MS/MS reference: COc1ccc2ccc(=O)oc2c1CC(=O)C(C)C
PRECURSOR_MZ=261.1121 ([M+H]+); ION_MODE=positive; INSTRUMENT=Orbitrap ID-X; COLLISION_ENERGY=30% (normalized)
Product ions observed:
131.0490:0.114(C9H7O+) 159.0439:0.047(C10H7O2+) 161.0595:0.024(C10H9O2+) 177.0549:0.021(C10H9O3+) 187.0389:0.024(C11H7O3+) 189.0546:1.000(C11H9O3+) 201.0545:0.028(C12H9O3+) 243.1019:0.036(C15H15O3+)
